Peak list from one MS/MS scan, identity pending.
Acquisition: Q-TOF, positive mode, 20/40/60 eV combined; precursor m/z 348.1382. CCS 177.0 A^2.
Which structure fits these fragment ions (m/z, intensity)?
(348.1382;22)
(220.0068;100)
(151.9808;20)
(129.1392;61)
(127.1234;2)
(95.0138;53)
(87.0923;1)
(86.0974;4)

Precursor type [M+H]+; M(neutral) = 348.1382 - 1.0073 = 347.1309 Da.
Of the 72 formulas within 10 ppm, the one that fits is C17H21N3O3S (+1.6 ppm, RDBE 9).
Formulas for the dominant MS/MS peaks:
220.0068 C10H6NO3S+, loss of C7H16N2
151.9808 C6H2NO2S+, loss of C11H20N2O
129.1392 C7H17N2+, loss of C10H5NO3S
95.0138 C5H3O2+, loss of C12H19N3OS
86.0974 C5H12N+, loss of C12H10N2O3S
Bond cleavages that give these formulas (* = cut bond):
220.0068 *C(=O)c1ccsc1NC(=O)c1ccco1
151.9808 *C(=O)Nc1sccc1C(*)=O
129.1392 *N1CCN(CCC)CC1
95.0138 *C(=O)c1ccco1
The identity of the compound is CCCN1CCN(C(=O)c2ccsc2NC(=O)c2ccco2)CC1, formula C17H21N3O3S.
